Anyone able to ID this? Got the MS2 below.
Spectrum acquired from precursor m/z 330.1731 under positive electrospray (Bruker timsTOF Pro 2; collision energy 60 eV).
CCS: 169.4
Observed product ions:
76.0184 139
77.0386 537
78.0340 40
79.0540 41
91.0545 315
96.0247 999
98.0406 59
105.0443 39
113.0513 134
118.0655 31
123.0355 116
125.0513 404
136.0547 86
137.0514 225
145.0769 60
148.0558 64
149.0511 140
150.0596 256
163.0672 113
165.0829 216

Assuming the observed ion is [M+H]+, M is 330.1731 - 1.0073 = 329.1658 Da.
Accurate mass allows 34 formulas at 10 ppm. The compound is C17H20FN5O (+1.9 ppm, 10 rings plus double bonds).
Fragment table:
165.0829 C9H10FN2+, loss of C8H11N3O
150.0596 C8H7FN2+, loss of C9H14N3O
137.0514 C7H6FN2+, loss of C10H15N3O
125.0513 C6H6FN2+, loss of C11H15N3O
96.0247 C5H3FN+, loss of C12H18N4O
91.0545 C7H7+, loss of C10H14FN5O
77.0386 C6H5+, loss of C11H16FN5O
Fragment-to-structure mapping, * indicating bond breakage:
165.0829 *C1CCN(c2ncccc2F)C1
150.0596 *CCN(C*)c1ncccc1F
96.0247 *c1ncccc1F
Formula C17H20FN5O - structure C#CCCC1(CCC(=O)NC2CCN(c3ncccc3F)C2)N=N1.
